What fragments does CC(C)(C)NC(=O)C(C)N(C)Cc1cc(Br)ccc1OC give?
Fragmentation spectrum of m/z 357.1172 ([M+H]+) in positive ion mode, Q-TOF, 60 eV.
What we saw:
mz = { 89.039, 90.047, 92.062, 120.057, 168.965, 198.975 };
h = { 42, 99, 19, 7, 100, 10 };
ion = ["C7H5+", "C7H6+", "C7H8+", "C8H8O+", "C7H6Br+", "C8H8BrO+"]
Ion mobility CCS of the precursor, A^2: 178.7
